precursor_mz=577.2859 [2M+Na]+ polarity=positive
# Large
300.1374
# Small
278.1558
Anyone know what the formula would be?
C16H20FNO2
Main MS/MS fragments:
300.1374 C16H20FNNaO2+
Which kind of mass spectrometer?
Bruker timsTOF Pro 2
CE:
stepped 20/40/60 eV
Collision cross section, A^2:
248.6
